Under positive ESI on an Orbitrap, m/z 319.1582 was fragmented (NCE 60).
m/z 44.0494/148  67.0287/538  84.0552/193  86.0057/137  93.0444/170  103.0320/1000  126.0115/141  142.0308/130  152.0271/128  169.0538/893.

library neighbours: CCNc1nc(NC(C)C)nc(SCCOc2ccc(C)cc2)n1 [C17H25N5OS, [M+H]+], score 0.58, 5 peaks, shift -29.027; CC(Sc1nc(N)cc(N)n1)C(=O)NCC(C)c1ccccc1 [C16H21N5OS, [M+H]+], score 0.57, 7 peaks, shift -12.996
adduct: [M+H]+
candidate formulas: C16H22N4OS (-1.6 ppm), C10H21F3N4O4 (-1.8 ppm), C16H28ClO2P (-2.0 ppm), C11H22F4N4S (+2.5 ppm); 17 CHNOPSFCl formulas within 5 ppm
formula: C16H22N4OS
fragments: 169.0538 C6H9N4S+, 142.0308 C4H6N4S+, 126.0115 C4H4N3S+
groups: thioether, benzene ring, pyrimidine
smiles: Cc1ccc(C(C)C)c(OCCSc2nc(N)cc(N)n2)c1
